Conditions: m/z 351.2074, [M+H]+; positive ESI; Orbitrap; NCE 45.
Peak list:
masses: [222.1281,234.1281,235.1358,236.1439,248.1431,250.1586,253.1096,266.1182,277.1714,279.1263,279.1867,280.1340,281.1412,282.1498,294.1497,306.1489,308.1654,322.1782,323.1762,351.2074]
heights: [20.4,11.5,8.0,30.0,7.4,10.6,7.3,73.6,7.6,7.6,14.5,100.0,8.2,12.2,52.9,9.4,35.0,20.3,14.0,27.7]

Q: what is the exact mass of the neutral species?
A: 350.1994
Q: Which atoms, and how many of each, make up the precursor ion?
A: C22H27N2O2+
Q: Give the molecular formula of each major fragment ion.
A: 308.1654 C20H22NO2+, 294.1497 C19H20NO2+, 280.1340 C18H18NO2+, 266.1182 C17H16NO2+, 236.1439 C17H18N+
Q: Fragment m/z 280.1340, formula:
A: C18H18NO2+
Q: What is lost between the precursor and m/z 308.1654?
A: C2H5N
Q: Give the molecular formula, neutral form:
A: C22H26N2O2
Q: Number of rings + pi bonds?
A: 11
Q: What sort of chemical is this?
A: Eburnan-type alkaloids
Q: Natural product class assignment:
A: Alkaloids > Tryptophan alkaloids > Aspidosperma type
Q: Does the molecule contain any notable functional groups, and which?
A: ester; tertiary amine; benzene ring; indole; piperidine
Q: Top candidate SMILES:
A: CCOC(=O)C1=CC2(CC)CCCN3CCc4c(n1c1ccccc41)C32
Q: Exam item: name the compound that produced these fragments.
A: vinpocetine
